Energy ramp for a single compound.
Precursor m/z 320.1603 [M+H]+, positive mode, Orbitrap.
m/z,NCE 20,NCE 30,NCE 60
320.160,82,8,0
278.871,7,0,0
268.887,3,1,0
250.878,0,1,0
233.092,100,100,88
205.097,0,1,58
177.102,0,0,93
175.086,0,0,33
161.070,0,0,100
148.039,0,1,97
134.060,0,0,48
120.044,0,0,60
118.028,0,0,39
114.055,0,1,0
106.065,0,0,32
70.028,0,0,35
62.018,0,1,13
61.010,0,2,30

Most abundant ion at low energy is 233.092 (C12H13N2O3+); at high energy it is 161.070 (C9H9N2O+).
Main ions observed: 233.092 C12H13N2O3+, 205.097 C11H13N2O2+, 177.102 C10H13N2O+, 175.086 C10H11N2O+, 161.070 C9H9N2O+, 148.039 C8H6NO2+, 120.044 C7H6NO+, 118.028 C7H4NO+. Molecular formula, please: C16H21N3O4. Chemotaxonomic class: Benzoic acids and derivatives. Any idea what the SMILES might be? Nc1cc(C(=O)N2CCOCC2)cc(C(=O)N2CCOCC2)c1.
